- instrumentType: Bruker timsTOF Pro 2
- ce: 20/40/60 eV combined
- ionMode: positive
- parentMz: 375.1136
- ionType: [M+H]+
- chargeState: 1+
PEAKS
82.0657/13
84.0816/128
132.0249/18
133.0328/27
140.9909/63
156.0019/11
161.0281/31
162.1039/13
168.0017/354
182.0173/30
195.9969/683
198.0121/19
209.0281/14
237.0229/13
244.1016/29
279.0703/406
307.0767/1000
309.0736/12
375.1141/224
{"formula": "C17H16ClFN6O", "smiles": "Clc1cccc(-n2cc(C(=O)N3CCCC3Cn3ccnc3)nn2)c1F"}
